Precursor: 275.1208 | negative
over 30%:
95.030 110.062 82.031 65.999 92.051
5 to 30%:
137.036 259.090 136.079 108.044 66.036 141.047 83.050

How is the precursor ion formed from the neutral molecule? [M-H]-. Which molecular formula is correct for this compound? C15H17FN2O2. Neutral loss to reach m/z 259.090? CH4. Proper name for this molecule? 3-ethyl-N-[1-(3-fluorophenyl)ethyl]-5-methyl-1,2-oxazole-4-carboxamide. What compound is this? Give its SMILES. c1(C(C)NC(=O)c2c(CC)noc2C)cccc(F)c1. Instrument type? Bruker timsTOF Pro 2. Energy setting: 40 eV. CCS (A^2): 165.1.
